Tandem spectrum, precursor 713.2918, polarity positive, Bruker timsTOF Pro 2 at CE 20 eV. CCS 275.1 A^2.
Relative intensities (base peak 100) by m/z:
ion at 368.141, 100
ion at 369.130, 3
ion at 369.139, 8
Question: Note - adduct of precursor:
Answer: [2M+Na]+
Question: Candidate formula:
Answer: C18H23N3O2S
